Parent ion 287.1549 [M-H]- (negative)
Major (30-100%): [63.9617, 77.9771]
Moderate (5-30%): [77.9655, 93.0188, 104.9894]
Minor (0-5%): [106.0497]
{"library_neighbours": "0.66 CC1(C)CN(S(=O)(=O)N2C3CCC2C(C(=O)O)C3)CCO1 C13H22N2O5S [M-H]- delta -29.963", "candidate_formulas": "C10H18F2N8 (-0.3 ppm), C12H24N4O2S (+0.6 ppm), C12H21F5N2 (-1.1 ppm), C12H21FN4O3 (+8.4 ppm); 15 CHNOPSFCl formulas within 10 ppm", "formula": "C12H24N4O2S", "fragments": "77.9771 CH2O2S-; 77.9655 NO2S-; 63.9617 O2S-", "smiles": "CC(NS(=O)(=O)CC(C)C(C)(C)C)c1nncn1C", "name": "2,3,3-trimethyl-N-[1-(4-methyl-4H-1,2,4-triazol-3-yl)ethyl]butane-1-sulfonamide", "instrument": "Bruker timsTOF Pro 2", "collision_energy": "60 eV", "ccs": "180.8"}
